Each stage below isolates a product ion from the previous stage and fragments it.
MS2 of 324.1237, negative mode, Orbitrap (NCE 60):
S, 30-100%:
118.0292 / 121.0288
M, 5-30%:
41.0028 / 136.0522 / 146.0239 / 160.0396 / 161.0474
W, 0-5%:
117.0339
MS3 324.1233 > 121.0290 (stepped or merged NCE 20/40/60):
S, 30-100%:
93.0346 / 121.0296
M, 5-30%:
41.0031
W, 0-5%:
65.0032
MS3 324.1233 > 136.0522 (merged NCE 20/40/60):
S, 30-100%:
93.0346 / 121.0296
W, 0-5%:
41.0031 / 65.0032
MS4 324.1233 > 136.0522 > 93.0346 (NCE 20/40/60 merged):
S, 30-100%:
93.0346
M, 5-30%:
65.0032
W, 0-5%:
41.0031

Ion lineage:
C19H18NO4- -(C12H13NO2)-> C7H5O2-
C19H18NO4- -(C11H10NO2)-> C8H8O2- -(C2H3O)-> C6H5O-
Question: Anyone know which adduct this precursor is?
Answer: [M-H]-
Question: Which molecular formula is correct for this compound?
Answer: C19H19NO4
Question: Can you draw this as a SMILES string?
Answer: COc1ccc(CCNc2cc(=O)oc3ccccc23)cc1OC
